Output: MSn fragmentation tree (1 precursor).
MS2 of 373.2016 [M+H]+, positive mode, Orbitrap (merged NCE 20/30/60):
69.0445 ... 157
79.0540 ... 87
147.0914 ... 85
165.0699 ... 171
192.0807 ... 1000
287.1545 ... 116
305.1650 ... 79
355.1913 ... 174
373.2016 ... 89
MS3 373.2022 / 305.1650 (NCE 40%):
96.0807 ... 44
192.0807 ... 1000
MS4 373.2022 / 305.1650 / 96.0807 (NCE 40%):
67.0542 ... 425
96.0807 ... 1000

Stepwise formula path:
C23H25N4O+, minus C3H4N2 gives C20H21N2O+, minus C14H11NO gives C6H10N+
formula: C23H24N4O
smiles: N#Cc1ccccc1-c1ccc(CNC2CC(Cn3cccn3)CC2O)cc1
